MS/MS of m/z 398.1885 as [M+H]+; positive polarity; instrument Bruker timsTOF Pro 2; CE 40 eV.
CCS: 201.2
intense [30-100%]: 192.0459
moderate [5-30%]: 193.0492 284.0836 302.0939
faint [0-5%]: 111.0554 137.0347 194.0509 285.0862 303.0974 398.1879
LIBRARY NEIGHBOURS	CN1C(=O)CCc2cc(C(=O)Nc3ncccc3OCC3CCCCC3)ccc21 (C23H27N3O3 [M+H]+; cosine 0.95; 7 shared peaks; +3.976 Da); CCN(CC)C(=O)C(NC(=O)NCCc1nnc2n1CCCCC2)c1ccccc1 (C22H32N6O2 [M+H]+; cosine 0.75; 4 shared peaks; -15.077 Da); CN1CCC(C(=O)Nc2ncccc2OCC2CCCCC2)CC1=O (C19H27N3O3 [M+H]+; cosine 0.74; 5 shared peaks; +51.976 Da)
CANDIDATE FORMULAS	C21H29ClFNO3 (-2.0 ppm), C14H28F5N3O2S (-2.6 ppm), C22H24FN3O3 (+2.7 ppm), C22H24F5N (-4.2 ppm), C20H24ClN7 (+7.7 ppm); 86 CHNOPSFCl formulas within 10 ppm
FORMULA	C22H24FN3O3
PRECURSOR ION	C22H25FN3O3+
FRAGMENTS	302.0939 C15H13FN3O3+; 284.0836 C15H11FN3O2+; 192.0459 C10H7FNO2+
SMILES	O=C1CCc2cc(C(=O)Nc3ncccc3OCC3CCCCC3)c(F)cc2N1
NAME	N-[3-(cyclohexylmethoxy)pyridin-2-yl]-7-fluoro-2-oxo-1,2,3,4-tetrahydroquinoline-6-carboxamide
